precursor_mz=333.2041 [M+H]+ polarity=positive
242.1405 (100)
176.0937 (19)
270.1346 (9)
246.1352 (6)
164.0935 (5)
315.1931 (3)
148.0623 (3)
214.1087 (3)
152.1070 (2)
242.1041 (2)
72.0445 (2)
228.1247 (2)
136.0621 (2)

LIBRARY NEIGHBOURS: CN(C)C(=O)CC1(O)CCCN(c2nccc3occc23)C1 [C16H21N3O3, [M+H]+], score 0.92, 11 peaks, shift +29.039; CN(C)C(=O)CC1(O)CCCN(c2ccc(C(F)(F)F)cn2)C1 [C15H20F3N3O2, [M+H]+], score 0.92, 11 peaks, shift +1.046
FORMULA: C16H24N6O2
PRECURSOR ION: C16H25N6O2+
SMILES: c12ncnc(N3CCCC(O)(CC(=O)N(C)C)C3)c1ncn2CC
INSTRUMENT: Bruker timsTOF Pro 2
COLLISION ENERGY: 40 eV
CCS: 175.9
